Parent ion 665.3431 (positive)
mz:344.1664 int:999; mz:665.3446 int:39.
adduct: [2M+Na]+
neutral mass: 321.1765
formula: C16H21F2N5
fragments: 344.1664 C16H21F2N5Na+
instrument: Bruker timsTOF Pro 2
collision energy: 20/40/60 eV combined
ccs: 284.7
